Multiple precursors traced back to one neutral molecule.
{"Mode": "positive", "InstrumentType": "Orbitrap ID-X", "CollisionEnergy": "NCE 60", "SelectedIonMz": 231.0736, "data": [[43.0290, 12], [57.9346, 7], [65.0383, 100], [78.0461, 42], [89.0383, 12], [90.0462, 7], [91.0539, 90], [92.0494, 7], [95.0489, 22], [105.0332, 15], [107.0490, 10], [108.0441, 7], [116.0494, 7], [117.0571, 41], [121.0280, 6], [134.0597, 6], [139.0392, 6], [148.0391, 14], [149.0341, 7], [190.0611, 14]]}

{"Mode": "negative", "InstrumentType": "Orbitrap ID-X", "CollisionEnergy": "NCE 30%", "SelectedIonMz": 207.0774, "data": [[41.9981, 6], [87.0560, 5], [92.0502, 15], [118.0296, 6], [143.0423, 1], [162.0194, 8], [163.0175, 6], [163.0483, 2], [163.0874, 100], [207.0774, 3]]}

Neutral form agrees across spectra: 208.0844 from 231.0736 as [M+Na]+, 208.0847 from 207.0774 as [M-H]-.
1. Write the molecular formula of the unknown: C10H12N2O3
2. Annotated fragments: from the [M+Na]+ precursor, 148.0391 C8H6NO2+, 105.0332 C7H5O+, 95.0489 C6H7O+, 78.0461 C6H6+, 43.0290 CH3N2+
3. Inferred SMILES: CN(C)C(=O)Nc1cccc(C(=O)O)c1
